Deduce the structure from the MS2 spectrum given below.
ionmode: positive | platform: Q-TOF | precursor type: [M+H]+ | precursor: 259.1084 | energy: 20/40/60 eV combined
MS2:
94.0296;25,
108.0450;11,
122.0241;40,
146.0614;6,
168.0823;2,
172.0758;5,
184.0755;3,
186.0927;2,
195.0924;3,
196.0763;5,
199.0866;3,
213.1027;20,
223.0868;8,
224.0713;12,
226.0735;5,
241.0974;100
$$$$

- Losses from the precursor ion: H2O (water) to 241.0974
- Which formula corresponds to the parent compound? C14H14N2O3
- SMILES: Cc1ccc(CO)cc1NC(=O)c1cc[nH]c(=O)c1
